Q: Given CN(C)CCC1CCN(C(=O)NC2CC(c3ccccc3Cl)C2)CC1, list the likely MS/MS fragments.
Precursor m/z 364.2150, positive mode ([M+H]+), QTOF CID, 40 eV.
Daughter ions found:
95.086 : 6
112.113 : 90
130.078 : 3
138.092 : 5
140.145 : 2
165.047 : 3
183.150 : 100
Collision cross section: 191.7
